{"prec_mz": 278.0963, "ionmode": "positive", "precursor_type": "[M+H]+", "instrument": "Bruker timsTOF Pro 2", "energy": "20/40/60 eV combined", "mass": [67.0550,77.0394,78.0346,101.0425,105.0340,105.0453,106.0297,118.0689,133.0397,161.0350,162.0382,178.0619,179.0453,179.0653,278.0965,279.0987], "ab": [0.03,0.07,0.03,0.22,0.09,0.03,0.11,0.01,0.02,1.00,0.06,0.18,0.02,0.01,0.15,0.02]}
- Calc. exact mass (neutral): 277.0885
- What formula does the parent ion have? C13H16N3O2S+
- Give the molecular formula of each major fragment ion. 178.0619 C8H8N3O2+; 161.0350 C8H5N2O2+; 101.0425 C5H9S+
- Looking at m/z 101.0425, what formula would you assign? C5H9S+
- The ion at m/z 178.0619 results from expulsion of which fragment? C5H8S
- Suggest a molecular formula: C13H15N3O2S
- Double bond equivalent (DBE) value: 8
- Identify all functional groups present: amide, thioether, furan, pyrazole
- Any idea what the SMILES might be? S1CCC(NC(=O)c2cc(-c3ccco3)[nH]n2)CC1
- Compound: 5-(furan-2-yl)-N-(thian-4-yl)-1H-pyrazole-3-carboxamide
